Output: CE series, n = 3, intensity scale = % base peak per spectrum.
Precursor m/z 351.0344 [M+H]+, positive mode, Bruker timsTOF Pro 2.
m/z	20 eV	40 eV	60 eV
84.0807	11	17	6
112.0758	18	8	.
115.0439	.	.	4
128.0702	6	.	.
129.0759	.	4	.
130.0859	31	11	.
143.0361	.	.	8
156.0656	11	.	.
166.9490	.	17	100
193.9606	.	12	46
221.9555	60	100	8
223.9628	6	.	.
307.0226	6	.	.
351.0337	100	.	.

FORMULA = C15H15BrN2O3
SMILES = CC1(C(=O)O)CCN(C(=O)c2cc3ccc(Br)cc3[nH]2)C1
NAME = 1-(6-bromo-1H-indole-2-carbonyl)-3-methylpyrrolidine-3-carboxylic acid
